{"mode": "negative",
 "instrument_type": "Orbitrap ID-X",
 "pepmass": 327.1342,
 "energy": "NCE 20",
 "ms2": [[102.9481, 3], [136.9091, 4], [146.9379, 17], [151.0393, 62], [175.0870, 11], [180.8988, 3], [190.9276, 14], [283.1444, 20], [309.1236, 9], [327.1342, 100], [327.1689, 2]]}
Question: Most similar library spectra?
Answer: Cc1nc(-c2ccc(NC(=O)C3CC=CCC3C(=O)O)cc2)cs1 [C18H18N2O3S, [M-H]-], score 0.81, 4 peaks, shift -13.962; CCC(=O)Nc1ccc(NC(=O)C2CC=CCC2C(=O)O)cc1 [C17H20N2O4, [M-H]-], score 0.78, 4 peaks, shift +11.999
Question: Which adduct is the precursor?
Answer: [M-H]-
Question: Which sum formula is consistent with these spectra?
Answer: C18H20N2O4
Question: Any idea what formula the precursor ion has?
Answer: C18H19N2O4-
Question: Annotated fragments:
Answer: 283.1444 C17H19N2O2-; 175.0870 C10H11N2O-; 151.0393 C8H7O3-
Question: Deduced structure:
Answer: O=C(O)C1CC=CCC1C(=O)Nc1ccc(N2CCCC2=O)cc1
Question: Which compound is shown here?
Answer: 6-{[4-(2-oxo-1-pyrrolidinyl)anilino]carbonyl}-3-cyclohexene-1-carboxylic acid
